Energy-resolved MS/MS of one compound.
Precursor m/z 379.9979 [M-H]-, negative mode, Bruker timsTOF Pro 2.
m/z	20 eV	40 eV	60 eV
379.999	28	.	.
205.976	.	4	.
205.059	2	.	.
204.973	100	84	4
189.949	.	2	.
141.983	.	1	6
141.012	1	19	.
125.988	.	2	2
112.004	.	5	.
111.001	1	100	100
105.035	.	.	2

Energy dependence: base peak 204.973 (C7H6ClO3S-) at low CE -> 111.001 (C6H4Cl-) at high CE.
FRAGMENTS	204.973 C7H6ClO3S-, 141.012 C7H6ClO-, 111.001 C6H4Cl-
FORMULA	C14H11ClF3NO4S
SMILES	FC(F)(F)c1ccc(O)c(NS(=O)(=O)c2ccc(OC)c(Cl)c2)c1
